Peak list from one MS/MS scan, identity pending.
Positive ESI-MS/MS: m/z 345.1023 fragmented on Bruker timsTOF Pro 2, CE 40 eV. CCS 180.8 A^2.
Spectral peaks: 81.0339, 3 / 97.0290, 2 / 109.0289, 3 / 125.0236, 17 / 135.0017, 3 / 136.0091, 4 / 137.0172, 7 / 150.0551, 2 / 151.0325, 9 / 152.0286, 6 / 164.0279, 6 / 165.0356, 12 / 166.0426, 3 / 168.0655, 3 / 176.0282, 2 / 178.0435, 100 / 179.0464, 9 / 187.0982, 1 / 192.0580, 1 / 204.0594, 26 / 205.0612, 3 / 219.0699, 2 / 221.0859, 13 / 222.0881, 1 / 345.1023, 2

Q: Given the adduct [M+H]+, what is the neutral mass? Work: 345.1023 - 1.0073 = 344.0950 Da.
95 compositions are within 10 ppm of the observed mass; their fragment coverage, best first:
C13H17FN4O4S -1.3 ppm, 100%
C11H11F3N8O2 -2.0 ppm, 100%
C16H16N4O3S +2.1 ppm, 100%
C14H21N2O4PS -2.7 ppm, 100%
Product-ion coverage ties C16H16N4O3S with C11H11F3N8O2; formula assigned as C16H16N4O3S (+2.1 ppm, RDBE 11).
Fragment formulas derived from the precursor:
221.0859 C10H13N4S+, loss of C6H4O3
204.0594 C10H10N3S+, loss of C6H7NO3
178.0435 C8H8N3S+, loss of C8H9NO3
137.0172 C6H5N2S+, loss of C10H12N2O3
125.0236 C6H5O3+, loss of C10H12N4S
Annotation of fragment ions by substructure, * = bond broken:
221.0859 *N1CCN(c2ncnc3ccsc23)CC1
204.0594 *CCN(CC*)c1ncnc2ccsc12
137.0172 *c1ncnc2ccsc12
125.0236 *Cc1ccoc1C(=O)O
Result: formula C16H16N4O3S, SMILES O=C(O)c1occc1CN1CCN(c2ncnc3ccsc23)CC1
